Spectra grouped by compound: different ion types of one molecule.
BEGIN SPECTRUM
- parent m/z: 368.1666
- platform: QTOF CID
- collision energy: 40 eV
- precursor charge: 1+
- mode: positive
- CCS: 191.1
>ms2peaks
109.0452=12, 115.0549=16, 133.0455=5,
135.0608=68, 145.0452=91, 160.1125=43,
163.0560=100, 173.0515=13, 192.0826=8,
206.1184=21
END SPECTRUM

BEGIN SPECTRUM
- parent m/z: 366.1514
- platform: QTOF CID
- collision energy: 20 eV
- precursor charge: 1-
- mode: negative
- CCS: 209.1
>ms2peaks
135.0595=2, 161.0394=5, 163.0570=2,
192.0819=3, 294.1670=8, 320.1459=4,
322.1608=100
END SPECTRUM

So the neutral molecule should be 367.1593 from 368.1666 as [M+H]+, 367.1587 from 366.1514 as [M-H]-.
formula	C22H22FNO3
fragments	from the [M-H]- precursor, 322.1608 C21H21FNO-, 320.1459 C21H19FNO-, 294.1670 C20H21FN-
name	1-[2-(4-fluorophenyl)cyclopropanecarbonyl]-4-phenylpiperidine-4-carboxylic acid
smiles	O=C(C1CC1c1ccc(F)cc1)N1CCC(C(=O)O)(c2ccccc2)CC1
